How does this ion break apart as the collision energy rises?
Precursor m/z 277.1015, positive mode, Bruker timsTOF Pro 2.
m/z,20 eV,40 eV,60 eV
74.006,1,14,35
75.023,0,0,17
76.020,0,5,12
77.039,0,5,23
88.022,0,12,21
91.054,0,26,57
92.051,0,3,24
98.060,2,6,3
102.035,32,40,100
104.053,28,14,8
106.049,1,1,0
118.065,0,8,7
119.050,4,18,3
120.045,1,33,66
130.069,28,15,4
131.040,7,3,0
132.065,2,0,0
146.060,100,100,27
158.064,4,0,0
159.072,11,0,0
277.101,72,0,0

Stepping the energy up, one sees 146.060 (C9H8NO+) lose its lead to 102.035 (C7H4N+).
Q: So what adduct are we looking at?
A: [M+H]+
Q: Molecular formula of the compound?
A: C14H16N2O2S
Q: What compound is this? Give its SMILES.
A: CC(Oc1ccccc1C#N)C(=O)N1CCSCC1
Q: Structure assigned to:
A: 2-{[1-oxo-1-(thiomorpholin-4-yl)propan-2-yl]oxy}benzonitrile
